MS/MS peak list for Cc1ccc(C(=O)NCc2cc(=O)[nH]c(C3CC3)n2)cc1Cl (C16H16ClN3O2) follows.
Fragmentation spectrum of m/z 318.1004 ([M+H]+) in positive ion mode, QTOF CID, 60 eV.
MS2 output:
89.0390 21
99.0003 13
125.0158 100
153.0121 25
Collision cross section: 178.6
